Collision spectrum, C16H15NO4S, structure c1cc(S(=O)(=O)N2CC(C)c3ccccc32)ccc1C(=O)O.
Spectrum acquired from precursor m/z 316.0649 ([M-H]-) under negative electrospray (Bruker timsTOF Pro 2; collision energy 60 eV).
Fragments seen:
76.033:1000 C6H4-|130.067:384 C9H8N-|132.082:298 C9H10N-|139.993:166 C6H4O2S-
